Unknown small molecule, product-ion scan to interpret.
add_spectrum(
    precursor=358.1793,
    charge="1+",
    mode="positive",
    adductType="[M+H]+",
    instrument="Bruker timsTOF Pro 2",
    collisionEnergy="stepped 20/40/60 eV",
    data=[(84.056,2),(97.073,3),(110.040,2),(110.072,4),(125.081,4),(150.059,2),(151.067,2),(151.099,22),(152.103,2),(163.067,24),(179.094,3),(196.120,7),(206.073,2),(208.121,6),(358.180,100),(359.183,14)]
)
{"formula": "C17H20FN7O", "smiles": "Cc1nnc2n1CC(C(=O)NCCc1nc3cc(F)ccc3[nH]1)N(C)C2"}
